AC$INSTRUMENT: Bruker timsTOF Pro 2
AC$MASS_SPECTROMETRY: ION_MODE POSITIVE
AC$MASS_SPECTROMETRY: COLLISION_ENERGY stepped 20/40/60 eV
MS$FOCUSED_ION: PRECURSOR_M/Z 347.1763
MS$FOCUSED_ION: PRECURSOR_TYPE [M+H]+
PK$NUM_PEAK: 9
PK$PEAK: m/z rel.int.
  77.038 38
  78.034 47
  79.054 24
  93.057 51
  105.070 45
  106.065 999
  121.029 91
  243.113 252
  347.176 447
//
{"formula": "C22H22N2O2", "smiles": "CC(Oc1ccc(C(=O)NCCc2cccnc2)cc1)c1ccccc1"}
